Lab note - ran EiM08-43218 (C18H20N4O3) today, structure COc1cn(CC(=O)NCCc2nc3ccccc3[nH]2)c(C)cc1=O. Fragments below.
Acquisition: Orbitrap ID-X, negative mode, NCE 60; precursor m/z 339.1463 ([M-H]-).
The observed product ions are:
<x>131.0607 143.0607 160.0871 123.0319 122.0478 137.0713 41.9980 130.0529 145.0399 135.0556 145.0764 138.0552</x>
<intensity>100 41 36 26 19 7 6 6 4 4 4 4</intensity>
<label>"C8H7N2-" "C9H7N2-" "C9H10N3-" "" "" "C7H9N2O-" "CNO-" "C8H6N2-" "C8H5N2O-" "C7H7N2O-" "C9H9N2-" "C7H8NO2-"</label>
